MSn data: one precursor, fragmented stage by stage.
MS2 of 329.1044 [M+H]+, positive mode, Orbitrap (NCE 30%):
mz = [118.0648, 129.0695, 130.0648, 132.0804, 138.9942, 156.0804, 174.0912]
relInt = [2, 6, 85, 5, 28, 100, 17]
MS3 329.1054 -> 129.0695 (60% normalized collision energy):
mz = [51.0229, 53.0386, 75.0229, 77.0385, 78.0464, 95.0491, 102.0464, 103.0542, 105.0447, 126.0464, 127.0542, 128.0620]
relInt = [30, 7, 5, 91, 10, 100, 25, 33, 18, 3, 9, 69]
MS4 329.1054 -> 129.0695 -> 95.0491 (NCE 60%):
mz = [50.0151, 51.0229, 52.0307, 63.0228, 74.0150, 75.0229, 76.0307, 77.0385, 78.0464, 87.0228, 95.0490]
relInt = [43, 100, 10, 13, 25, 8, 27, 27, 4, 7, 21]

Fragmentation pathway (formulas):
C18H18ClN2O2+ -(C8H9ClN2O2)-> C10H9+
{"formula": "C18H17ClN2O2", "smiles": "O=C(NC(CO)Cc1c[nH]c2ccccc12)c1ccc(Cl)cc1"}
